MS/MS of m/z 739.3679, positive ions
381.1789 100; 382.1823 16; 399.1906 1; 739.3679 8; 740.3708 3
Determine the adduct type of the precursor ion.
[2M+Na]+
Mass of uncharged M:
358.1893
Which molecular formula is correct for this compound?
C20H26N2O4
Precursor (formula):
C40H52N4NaO8+
Unsaturation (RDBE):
9
Which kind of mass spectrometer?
Bruker timsTOF Pro 2
Energy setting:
20 eV
CCS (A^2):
270.9
